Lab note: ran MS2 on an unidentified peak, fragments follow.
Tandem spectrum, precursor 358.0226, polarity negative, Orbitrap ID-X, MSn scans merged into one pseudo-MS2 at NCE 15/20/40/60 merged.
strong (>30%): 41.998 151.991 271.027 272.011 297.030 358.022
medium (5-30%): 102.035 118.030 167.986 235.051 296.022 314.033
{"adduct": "[M-H]-", "formula": "C16H10ClN3O5", "smiles": "O=C1NC(=O)C(c2ccccc2[N+](=O)[O-])=C1Nc1ccc(O)c(Cl)c1"}
